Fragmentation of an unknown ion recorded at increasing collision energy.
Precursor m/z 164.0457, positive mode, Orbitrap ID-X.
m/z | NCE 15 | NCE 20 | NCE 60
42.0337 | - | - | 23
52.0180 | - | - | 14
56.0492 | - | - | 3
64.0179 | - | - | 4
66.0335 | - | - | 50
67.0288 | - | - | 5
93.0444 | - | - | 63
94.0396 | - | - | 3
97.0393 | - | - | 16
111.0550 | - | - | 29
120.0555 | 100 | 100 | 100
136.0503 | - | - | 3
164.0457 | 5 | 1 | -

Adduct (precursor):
[M+H]+
What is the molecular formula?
C7H5N3O2
Report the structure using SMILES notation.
n12ccnc(C(=O)O)c1ncc2
